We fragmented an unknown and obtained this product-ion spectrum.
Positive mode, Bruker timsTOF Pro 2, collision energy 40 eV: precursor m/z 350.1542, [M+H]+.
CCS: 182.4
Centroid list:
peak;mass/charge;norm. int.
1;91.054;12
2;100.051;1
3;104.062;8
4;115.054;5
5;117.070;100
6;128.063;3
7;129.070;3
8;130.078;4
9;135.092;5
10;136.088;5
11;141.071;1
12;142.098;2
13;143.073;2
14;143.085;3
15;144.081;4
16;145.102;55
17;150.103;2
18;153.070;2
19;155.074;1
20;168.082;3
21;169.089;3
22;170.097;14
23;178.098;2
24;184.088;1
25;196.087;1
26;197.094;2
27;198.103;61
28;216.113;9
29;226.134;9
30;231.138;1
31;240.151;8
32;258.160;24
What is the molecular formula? C17H23N3O3S
Which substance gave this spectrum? {5-[(4-cyclobutylphenyl)methanesulfonyl]-4-propyl-4H-1,2,4-triazol-3-yl}methanol
Give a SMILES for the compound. CCCn1c(CO)nnc1S(=O)(=O)Cc1ccc(C2CCC2)cc1
